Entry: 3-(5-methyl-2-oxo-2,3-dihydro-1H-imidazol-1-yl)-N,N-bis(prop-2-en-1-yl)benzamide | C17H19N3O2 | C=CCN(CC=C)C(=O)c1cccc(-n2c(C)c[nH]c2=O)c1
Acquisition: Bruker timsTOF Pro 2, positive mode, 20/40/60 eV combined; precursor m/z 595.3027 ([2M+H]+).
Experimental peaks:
173.072 140
201.066 875
241.098 62
298.156 999
595.304 23
